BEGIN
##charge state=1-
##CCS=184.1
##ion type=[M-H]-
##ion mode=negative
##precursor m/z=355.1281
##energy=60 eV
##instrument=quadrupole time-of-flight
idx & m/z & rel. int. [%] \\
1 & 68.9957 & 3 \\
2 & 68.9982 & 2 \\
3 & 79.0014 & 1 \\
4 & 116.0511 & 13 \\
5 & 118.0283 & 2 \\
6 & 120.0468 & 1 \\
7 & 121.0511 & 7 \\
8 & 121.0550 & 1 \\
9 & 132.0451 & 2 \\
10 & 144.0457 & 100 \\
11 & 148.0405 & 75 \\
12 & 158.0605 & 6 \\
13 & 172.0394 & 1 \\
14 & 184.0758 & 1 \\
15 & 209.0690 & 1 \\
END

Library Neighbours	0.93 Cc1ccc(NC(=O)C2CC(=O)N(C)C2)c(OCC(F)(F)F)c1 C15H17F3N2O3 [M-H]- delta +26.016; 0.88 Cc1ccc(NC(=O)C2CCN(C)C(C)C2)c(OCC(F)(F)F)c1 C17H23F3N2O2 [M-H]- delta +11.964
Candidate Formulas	C12H22F6N2OS (-0.9 ppm), C17H19F3N2O3 (+1.7 ppm), C11H24N4O7S (-3.4 ppm); 82 CHNOPSFCl formulas within 10 ppm
Formula	C17H19F3N2O3
Smiles	Cc1ccc(NC(=O)C2CC(=O)N(C3CC3)C2)c(OCC(F)(F)F)c1
